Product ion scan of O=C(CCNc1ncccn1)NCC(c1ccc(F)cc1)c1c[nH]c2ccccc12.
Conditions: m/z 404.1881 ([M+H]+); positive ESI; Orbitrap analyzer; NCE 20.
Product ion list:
(108.0556 5) C5H6N3+,(150.0662 100) C7H8N3O+,(192.0820 3) C11H11FNO+,(404.1887 6) C23H23FN5O+.
